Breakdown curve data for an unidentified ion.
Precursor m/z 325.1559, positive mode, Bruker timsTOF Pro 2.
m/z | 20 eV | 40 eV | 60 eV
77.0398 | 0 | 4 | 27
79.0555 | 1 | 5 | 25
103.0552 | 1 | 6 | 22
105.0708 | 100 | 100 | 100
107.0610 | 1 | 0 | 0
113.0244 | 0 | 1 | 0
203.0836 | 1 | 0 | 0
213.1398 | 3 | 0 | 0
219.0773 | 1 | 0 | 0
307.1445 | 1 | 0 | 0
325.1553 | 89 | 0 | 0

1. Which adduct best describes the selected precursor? [M+H]+
2. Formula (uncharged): C19H20N2O3
3. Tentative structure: Cc1cccc(CN(Cc2ccccn2)C(=O)C2CC2C(=O)O)c1
4. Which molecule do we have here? rac-(1R,2R)-2-{[(3-methylphenyl)methyl][(pyridin-2-yl)methyl]carbamoyl}cyclopropane-1-carboxylic acid
